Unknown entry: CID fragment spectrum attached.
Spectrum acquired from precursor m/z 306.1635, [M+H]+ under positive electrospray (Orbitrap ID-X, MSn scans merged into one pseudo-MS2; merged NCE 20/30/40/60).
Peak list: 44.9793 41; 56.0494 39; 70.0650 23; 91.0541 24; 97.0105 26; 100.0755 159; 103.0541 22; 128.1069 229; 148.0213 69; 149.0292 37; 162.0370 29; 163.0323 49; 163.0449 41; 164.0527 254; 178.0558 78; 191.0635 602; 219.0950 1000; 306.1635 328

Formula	C16H23N3OS
Smiles	Cc1ccc2sc(NCCCN3CCOCC3)nc2c1C
